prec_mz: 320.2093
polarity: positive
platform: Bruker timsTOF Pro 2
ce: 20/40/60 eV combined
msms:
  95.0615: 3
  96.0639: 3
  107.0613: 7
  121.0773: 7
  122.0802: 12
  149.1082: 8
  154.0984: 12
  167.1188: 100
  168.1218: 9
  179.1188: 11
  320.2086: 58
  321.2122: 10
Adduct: [M+H]+
Formula: C16H25N5O2
Smiles: Cn1ccnc1C1OCCCC1CNc1ccn(CCOC)n1
